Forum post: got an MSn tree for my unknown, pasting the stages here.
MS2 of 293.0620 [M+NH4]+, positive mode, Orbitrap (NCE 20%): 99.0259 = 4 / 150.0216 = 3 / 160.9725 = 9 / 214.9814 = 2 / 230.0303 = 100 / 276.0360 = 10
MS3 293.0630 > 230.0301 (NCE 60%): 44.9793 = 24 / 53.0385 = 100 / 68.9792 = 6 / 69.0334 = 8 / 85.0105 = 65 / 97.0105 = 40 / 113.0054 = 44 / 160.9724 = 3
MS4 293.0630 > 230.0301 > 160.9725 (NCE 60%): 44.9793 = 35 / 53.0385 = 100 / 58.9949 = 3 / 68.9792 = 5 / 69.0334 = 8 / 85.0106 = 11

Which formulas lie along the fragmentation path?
C10H17N2O4S2+ -(CH5NO2)-> C9H12NO2S2+ -(C4H7N)-> C5H5O2S2+
FORMULA	C10H13NO4S2
NAME	1-[(5-methylthiophen-2-yl)sulfonyl]pyrrolidine-2-carboxylic acid
SMILES	Cc1ccc(S(=O)(=O)N2CCCC2C(=O)O)s1
